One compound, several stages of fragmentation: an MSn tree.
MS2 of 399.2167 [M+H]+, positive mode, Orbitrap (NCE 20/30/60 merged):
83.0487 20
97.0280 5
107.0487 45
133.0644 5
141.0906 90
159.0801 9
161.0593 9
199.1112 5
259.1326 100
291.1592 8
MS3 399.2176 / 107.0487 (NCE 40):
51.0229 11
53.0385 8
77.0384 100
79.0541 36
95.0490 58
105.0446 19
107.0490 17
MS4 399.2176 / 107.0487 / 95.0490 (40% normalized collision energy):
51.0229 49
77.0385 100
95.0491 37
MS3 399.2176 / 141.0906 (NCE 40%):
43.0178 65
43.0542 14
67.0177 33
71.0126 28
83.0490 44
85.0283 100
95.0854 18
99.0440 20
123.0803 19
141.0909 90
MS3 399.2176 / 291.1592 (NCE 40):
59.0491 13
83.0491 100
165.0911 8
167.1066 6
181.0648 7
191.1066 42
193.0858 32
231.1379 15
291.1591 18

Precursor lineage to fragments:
C24H31O5+, minus C17H24O4 gives C7H7O+, minus C gives C6H7O+
C24H31O5+, minus C16H18O3 gives C8H13O2+
C24H31O5+, minus C7H8O gives C17H23O4+
Which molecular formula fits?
C24H30O5
SMILES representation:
COc1ccccc1C1C2=C(CC(C)(C)CC2=O)OC2(O)CC(C)(C)CC(=O)C12
